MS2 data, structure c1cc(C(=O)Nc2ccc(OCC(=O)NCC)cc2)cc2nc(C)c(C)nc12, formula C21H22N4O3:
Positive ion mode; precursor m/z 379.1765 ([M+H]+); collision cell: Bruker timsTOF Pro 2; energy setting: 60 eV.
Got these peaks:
strong (>30%): 157.0770 158.0841 185.0728
medium (5-30%): 130.0660 142.0531
weak (<5%): 103.0548 116.0504 117.0455 117.0576 156.0686
